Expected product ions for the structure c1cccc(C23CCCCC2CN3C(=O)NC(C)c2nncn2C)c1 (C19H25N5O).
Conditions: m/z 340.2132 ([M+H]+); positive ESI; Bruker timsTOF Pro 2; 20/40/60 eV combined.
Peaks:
Strong (above 30% of base peak) | 84.0558; 110.0716; 127.0981; 153.0774
Medium (5-30%) | 91.0545; 182.1041; 188.1439; 340.2134
Weak (below 5%) | 69.0448; 129.0704; 171.1172
Collision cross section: 178.5
